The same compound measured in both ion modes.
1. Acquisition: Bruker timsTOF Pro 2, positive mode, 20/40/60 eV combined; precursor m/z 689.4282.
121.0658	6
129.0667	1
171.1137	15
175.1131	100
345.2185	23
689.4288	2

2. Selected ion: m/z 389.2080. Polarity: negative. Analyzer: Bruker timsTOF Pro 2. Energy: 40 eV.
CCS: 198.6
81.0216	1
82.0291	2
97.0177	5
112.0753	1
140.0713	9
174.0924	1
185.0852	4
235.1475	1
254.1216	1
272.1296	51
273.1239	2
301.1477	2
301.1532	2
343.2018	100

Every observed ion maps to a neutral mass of 344.2105 from 689.4282 as [2M+H]+; 344.2098 from 389.2080 as [M+HCOO]-.
formula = C20H28N2O3
fragments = from the [2M+H]+ precursor, 345.2185 C20H29N2O3+; 175.1131 C12H15O+; 171.1137 C8H15N2O2+; 121.0658 C8H9O+
smiles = COc1ccc(C2(NC(=O)C3CC(=O)N(C(C)C)C3)CCCC2)cc1
name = N-[1-(4-methoxyphenyl)cyclopentyl]-5-oxo-1-(propan-2-yl)pyrrolidine-3-carboxamide
